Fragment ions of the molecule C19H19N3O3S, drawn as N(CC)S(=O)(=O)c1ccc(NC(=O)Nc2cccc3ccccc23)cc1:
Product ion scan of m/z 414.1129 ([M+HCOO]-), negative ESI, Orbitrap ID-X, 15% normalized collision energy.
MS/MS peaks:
strong (>30%): 199.0537 [C8H11N2O2S-]
medium (5-30%): 225.0330 [C9H9N2O3S-] 368.1064 [C19H18N3O3S-]
